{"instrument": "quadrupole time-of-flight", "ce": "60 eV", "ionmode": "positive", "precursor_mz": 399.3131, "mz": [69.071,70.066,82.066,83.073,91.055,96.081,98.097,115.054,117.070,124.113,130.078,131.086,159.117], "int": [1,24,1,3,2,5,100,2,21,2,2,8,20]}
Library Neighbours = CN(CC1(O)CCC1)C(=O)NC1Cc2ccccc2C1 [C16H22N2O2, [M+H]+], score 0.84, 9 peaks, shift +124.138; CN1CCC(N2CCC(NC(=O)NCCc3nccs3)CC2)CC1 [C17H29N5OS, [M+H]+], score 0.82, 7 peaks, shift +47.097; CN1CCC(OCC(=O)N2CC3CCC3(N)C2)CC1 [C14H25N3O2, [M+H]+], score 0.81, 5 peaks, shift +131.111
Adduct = [M+H]+
Neutral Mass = 398.3046
Formula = C24H38N4O
Precursor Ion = C24H39N4O+
Fragments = 117.070 C9H9+, 98.097 C6H12N+, 70.066 C4H8N+
Smiles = CC(NC(=O)NC1CCN(C2CCN(C)CC2)CC1)c1ccc2c(c1)CCCC2
Name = 3-{1'-methyl-[1,4'-bipiperidin]-4-yl}-1-[1-(5,6,7,8-tetrahydronaphthalen-2-yl)ethyl]urea
